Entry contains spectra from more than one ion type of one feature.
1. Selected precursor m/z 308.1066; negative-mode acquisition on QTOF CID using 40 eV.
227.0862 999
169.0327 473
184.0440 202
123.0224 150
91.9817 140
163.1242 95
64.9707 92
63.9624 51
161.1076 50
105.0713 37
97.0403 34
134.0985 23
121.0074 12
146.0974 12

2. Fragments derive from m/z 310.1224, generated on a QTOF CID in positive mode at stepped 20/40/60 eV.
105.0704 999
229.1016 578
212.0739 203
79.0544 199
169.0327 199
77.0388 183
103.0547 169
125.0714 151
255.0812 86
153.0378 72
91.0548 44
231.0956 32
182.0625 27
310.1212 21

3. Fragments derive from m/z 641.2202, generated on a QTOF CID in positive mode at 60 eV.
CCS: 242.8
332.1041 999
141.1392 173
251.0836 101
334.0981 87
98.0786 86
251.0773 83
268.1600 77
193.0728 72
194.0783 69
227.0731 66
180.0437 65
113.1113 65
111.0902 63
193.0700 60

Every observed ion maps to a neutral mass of 309.1139 from 308.1066 as [M-H]-, 309.1151 from 310.1224 as [M+H]+, 309.1155 from 641.2202 as [2M+Na]+.
Assigned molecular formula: C14H19N3O3S
Assign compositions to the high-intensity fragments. from the [M+H]+ precursor, 229.1016 C10H17N2O2S+, 212.0739 C10H14NO2S+, 169.0327 C8H9O2S+, 105.0704 C8H9+, 77.0388 C6H5+
2D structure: C#CCNC(=O)NCCNS(=O)(=O)c1cc(C)ccc1C
